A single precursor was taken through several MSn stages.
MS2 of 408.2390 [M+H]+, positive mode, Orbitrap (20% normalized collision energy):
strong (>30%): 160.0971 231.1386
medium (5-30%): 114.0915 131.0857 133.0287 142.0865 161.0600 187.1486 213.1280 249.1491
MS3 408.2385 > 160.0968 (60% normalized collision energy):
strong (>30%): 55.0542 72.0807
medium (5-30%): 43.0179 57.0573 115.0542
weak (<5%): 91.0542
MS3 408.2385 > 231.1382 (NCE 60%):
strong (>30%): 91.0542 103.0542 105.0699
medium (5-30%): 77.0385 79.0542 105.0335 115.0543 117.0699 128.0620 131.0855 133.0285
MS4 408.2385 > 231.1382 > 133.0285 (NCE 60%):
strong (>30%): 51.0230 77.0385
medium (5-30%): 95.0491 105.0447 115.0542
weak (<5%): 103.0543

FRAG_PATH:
C22H34NO6+ -(C15H20O3)-> C7H14NO3+
C22H34NO6+ -(C7H15NO4)-> C15H19O2+ -(C7H14)-> C8H5O2+
{"formula": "C22H33NO6", "smiles": "CC(=O)NC(C(=O)OC1CCC(C)(C)C2CC=C3C(=O)OCC3(O)C12C)C(C)C", "name": "Berkedrimane B"}
